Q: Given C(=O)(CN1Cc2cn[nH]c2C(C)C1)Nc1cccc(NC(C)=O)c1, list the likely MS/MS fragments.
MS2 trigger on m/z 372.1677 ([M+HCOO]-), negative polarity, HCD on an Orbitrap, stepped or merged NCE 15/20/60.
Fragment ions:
44.9979 <16> | 107.0617 <27> C6H7N2- | 133.0409 <6> C7H5N2O- | 149.0722 <13> C8H9N2O- | 150.1039 <3> C8H12N3- | 164.0831 <7> C8H10N3O- | 175.0515 <16> C9H7N2O2- | 176.0831 <3> C9H10N3O- | 206.0937 <7> C10H12N3O2- | 326.1622 <100> C17H20N5O2-
